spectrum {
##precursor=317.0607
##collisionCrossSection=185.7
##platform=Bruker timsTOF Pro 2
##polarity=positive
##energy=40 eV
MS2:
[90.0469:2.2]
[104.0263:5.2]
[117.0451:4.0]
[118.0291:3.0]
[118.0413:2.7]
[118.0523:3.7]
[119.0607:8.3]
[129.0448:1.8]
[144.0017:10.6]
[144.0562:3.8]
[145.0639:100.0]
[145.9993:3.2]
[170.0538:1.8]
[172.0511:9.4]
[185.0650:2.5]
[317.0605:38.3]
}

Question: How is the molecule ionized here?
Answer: [M+H]+
Question: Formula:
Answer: C15H10ClFN4O
Question: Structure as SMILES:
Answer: c1cc(C(=O)Nc2ccc(Cl)cc2F)ccc1-n1cncn1
Question: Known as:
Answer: N-(4-chloro-2-fluorophenyl)-4-(1H-1,2,4-triazol-1-yl)benzamide
